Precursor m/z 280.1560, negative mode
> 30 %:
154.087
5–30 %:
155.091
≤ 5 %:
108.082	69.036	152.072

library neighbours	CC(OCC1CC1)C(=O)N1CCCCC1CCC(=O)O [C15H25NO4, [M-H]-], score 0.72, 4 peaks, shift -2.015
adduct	[M-H]-
candidate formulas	C15H23NO4 (+2.0 ppm), C12H24FNO5 (-2.0 ppm), C16H19N5 (-2.7 ppm), C9H24N5O3P (+5.7 ppm), C12H27NO4S (-10.0 ppm); 13 CHNOPSFCl formulas within 10 ppm
formula	C15H23NO4
precursor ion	C15H22NO4-
smiles	O=C(O)C1C2CCCC2CN1C(=O)CCC1CCOC1
instrument	Bruker timsTOF Pro 2
collision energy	60 eV
ccs	170.9
